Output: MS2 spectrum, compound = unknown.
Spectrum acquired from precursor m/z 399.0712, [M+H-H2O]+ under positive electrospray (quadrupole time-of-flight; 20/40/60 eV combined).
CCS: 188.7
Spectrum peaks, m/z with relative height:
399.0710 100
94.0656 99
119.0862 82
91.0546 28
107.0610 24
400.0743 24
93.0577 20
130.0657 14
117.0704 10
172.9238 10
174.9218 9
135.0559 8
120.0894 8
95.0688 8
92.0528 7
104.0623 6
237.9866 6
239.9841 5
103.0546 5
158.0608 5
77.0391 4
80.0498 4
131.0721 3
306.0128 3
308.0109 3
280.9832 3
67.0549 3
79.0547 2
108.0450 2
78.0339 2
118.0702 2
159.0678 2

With [M+H-H2O]+ as the ion type, we get M = 399.0712 + 17.0033 = 416.0745.
Elemental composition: C20H21BrN2O3, +2.2 ppm, RDBE 11.
Assigned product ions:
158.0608 C10H8NO+, loss of C10H12BrNO
135.0559 C7H7N2O+, loss of C13H13BrO
130.0657 C9H8N+, loss of C11H12BrNO2
107.0610 C6H7N2+, loss of C14H13BrO2
94.0656 C6H8N+, loss of C14H12BrNO2
93.0577 C6H7N+, loss of C14H13BrNO2
77.0391 C6H5+, loss of C14H15BrN2O2; phenyl
Portions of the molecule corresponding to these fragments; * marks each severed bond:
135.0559 *NC(=O)c1cccc(N*)c1
93.0577 *Nc1cccc(*)c1
This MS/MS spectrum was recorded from O=C(Nc1cccc(C(=O)NC2CCC(O)CC2)c1)c1cccc(Br)c1, which has the formula C20H21BrN2O3.
